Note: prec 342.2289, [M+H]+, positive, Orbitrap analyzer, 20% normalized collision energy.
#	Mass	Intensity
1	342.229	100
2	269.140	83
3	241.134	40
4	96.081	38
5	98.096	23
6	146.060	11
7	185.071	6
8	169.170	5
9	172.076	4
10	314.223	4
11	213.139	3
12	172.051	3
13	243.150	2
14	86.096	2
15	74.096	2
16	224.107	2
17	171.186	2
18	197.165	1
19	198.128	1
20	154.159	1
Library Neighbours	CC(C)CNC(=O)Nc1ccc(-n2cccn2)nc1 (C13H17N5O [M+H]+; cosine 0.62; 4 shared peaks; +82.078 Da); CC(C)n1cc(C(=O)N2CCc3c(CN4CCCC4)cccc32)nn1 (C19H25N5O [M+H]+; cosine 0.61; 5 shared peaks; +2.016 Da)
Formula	C19H27N5O
Fragments	269.140 C15H17N4O+; 169.170 C10H21N2+; 98.096 C6H12N+; 96.081 C6H10N+
Smiles	CC(C)N(C)CC1CCN(C(=O)c2n[nH]nc2-c2ccccc2)CC1
